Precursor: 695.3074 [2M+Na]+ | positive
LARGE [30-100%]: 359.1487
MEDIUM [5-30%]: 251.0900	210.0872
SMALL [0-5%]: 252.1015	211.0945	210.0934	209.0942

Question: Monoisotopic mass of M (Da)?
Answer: 336.1586
Question: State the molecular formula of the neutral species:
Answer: C19H20N4O2
Question: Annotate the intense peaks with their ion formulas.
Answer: 359.1487 C19H20N4NaO2+, 251.0900 C12H12N4NaO+
Question: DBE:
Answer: 12
Question: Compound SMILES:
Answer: c1ccc(-c2nc(CC)n[nH]2)c(NC(=O)COc2ccc(C)cc2)c1
Question: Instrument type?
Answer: Bruker timsTOF Pro 2
Question: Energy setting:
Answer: 60 eV
Question: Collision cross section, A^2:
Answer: 267.4
